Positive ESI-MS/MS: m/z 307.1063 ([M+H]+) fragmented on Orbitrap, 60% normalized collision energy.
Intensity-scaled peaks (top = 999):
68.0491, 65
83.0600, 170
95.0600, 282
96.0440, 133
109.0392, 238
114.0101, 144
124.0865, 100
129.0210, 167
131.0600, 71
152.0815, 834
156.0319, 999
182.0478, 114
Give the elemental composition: C13H15ClN6O. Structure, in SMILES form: COc1ccnc(N2CCN(c3ncc(Cl)cn3)CC2)n1.
